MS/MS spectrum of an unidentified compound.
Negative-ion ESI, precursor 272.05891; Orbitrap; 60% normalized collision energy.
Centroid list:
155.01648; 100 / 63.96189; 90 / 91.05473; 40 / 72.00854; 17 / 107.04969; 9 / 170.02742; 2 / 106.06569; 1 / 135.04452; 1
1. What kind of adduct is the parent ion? [M-H]-
2. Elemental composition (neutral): C11H15NO5S
3. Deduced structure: Cc1ccc(S(=O)(=O)NC(C(=O)O)C(C)O)cc1
